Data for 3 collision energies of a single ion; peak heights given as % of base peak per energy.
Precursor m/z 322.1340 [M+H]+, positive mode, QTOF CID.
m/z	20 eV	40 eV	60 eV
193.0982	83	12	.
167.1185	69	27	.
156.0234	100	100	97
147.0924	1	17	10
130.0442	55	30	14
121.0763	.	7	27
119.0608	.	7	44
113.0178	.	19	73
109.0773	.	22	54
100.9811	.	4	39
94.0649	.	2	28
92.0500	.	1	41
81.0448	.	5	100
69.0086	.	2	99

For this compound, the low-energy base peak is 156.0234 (C5H6N3OS+) and the high-energy base peak is 81.0448 (C4H5N2+).
Fragments: 193.0982 C10H13N2O2+; 167.1185 C9H15N2O+; 156.0234 C5H6N3OS+; 147.0924 C9H11N2+; 130.0442 C4H8N3S+; 121.0763 C7H9N2+; 119.0608 C7H7N2+; 113.0178 C4H5N2S+
Formula: C14H19N5O2S
Name: (2S,3S)-N-(5-ethyl-1,3,4-thiadiazol-2-yl)-2-(1-ethyl-1H-pyrazol-4-yl)oxolane-3-carboxamide
Smiles: CCc1nnc(NC(=O)C2CCOC2c2cnn(CC)c2)s1
